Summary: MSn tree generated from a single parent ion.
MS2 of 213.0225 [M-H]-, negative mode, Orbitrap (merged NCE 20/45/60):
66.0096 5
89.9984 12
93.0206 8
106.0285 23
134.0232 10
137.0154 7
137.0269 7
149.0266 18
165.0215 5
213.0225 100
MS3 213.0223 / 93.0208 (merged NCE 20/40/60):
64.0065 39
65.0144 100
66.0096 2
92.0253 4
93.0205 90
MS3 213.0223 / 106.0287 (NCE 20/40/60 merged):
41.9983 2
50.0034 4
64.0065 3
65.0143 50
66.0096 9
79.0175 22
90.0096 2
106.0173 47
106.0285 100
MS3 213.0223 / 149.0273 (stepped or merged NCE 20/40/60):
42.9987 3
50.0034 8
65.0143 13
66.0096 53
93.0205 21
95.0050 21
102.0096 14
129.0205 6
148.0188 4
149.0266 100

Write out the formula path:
C7H3F2N4O2-, minus CHFO2 gives C6H2FN4-
Identify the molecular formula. C7H4F2N4O2
Connectivity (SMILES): O=C(O)c1cnc2ncnn2c1C(F)F
